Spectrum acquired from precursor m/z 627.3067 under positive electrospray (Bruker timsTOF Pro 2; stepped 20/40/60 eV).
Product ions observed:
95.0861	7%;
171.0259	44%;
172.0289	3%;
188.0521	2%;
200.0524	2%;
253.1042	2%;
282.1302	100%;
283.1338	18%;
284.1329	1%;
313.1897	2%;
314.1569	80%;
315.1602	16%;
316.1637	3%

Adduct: [2M+H]+
Neutral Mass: 313.1489
Formula: C16H21F2NO3
Groups: amide, methoxy, benzene ring
Smiles: COC1(C)CCCN(C(=O)c2cccc(OC(F)F)c2)CC1
